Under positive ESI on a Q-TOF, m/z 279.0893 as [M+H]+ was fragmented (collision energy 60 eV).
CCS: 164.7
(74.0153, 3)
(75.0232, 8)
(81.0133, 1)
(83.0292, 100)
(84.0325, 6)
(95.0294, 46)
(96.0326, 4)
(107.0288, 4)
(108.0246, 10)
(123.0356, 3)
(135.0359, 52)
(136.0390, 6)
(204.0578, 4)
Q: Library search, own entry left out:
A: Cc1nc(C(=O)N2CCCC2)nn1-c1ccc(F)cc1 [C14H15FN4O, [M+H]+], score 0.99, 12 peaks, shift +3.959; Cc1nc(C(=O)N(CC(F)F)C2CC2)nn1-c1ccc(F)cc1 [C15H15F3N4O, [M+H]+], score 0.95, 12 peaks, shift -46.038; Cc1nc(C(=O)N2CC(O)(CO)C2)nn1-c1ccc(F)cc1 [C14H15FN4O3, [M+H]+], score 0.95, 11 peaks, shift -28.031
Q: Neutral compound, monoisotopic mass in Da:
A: 278.0815
Q: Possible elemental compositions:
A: C12H11FN4O3 (+1.8 ppm), C7H15ClN8S (-3.1 ppm), C9H17F3O4S (+7.4 ppm), C7H17F2N2O5P (-8.2 ppm); 38 CHNOPSFCl formulas within 10 ppm
Q: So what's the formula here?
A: C12H11FN4O3
Q: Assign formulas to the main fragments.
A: 204.0578 C10H7FN3O+, 95.0294 C6H4F+, 75.0232 C6H3+
Q: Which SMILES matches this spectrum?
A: Cc1nc(C(=O)NCC(=O)O)nn1-c1ccc(F)cc1
